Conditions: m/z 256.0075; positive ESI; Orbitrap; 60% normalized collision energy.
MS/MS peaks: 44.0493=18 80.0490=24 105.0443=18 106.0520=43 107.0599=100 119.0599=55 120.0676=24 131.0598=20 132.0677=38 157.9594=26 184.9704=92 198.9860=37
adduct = [M+H]+
neutral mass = 255.0007
precursor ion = C9H11BrN3O+
fragments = 198.9860 C7H8BrN2+; 184.9704 C6H6BrN2+; 157.9594 C5H5BrN+; 132.0677 C8H8N2+; 120.0676 C7H8N2+; 119.0599 C7H7N2+; 107.0599 C6H7N2+; 106.0520 C6H6N2+
formula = C9H10BrN3O
rdbe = 6
groups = lactam; pyridine; piperazine; aryl bromide
smiles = O=C1CN(c2cncc(Br)c2)CCN1
